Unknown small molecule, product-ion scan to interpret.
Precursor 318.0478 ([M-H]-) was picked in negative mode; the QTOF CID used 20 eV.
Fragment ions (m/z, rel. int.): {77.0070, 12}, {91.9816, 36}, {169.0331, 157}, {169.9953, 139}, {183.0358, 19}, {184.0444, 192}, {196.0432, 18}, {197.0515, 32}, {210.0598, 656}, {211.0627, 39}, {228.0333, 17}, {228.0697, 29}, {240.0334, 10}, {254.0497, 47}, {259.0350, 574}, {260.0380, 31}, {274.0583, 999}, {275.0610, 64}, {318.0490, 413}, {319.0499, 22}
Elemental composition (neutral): C12H17NO5S2. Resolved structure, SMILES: c1(S(=O)(=O)NCCS(C)=O)ccc(C)c(C(=O)O)c1C.
